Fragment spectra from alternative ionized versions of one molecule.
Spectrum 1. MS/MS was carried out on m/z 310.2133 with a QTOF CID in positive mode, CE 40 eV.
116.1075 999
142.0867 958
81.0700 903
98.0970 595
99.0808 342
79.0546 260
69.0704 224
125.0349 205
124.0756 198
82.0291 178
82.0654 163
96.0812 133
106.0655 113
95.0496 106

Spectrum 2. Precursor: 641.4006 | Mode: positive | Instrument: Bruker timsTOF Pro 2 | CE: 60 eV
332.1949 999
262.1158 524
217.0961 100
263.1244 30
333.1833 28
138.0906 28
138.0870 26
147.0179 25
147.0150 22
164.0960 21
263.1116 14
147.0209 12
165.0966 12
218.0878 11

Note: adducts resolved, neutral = 309.2060 from 310.2133 as [M+H]+, 309.2057 from 641.4006 as [2M+Na]+.
What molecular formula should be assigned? C16H27N3O3. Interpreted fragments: from the [M+H]+ precursor, 142.0867 C7H12NO2+, 116.1075 C6H14NO+, 99.0808 C6H11O+, 98.0970 C6H12N+, 81.0700 C6H9+. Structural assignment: CCC(CC)c1cc(CNC(=O)N2CCC(CO)CC2)on1. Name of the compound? 4-(hydroxymethyl)-N-{[3-(pentan-3-yl)-1,2-oxazol-5-yl]methyl}piperidine-1-carboxamide.
